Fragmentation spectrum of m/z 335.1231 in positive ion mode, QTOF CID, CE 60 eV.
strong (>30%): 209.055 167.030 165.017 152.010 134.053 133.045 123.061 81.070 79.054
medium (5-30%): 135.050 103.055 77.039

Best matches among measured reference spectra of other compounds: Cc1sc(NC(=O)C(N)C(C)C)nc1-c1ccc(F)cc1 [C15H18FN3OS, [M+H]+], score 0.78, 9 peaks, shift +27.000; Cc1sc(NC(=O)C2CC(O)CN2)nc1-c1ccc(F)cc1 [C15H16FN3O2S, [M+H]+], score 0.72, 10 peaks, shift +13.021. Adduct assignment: [M+H]+. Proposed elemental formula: C17H19FN2O2S. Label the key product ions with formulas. 209.055 C10H10FN2S+; 81.070 C6H9+; 79.054 C6H7+; 77.039 C6H5+. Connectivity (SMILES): Cc1sc(NC(=O)C2CCC(O)CC2)nc1-c1ccc(F)cc1.
